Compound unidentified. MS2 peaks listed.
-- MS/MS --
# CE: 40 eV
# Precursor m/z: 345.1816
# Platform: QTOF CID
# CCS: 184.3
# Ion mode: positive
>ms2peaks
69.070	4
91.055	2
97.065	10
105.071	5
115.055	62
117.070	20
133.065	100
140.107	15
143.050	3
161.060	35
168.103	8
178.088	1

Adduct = [M+H]+
Neutral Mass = 344.1736
Precursor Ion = C19H25N2O4+
Fragments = 168.103 C9H14NO2+; 161.060 C10H9O2+; 140.107 C8H14NO+; 133.065 C9H9O+; 117.070 C9H9+; 115.055 C9H7+; 105.071 C8H9+; 97.065 C6H9O+
Diagnostic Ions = 91.055 = benzyl/tropylium
Formula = C19H24N2O4
Rdbe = 9
Groups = carboxylic acid; amide; benzene ring
Smiles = C1CCC(C(=O)NC(C)C(=O)NC2CC(C(=O)O)c3ccccc32)C1
Name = 3-[2-(cyclopentylformamido)propanamido]-2,3-dihydro-1H-indene-1-carboxylic acid
